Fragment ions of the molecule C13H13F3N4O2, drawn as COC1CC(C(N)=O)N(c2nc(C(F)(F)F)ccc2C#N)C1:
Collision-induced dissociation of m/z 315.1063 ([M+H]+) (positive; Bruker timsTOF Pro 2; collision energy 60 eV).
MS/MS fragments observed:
114.0336:8 141.0450:47 151.0095:4 164.0310:4 167.0484:10 168.0561:100 171.0161:8 171.0355:8 191.0420:21 198.0463:64 218.0527:53 238.0589:13
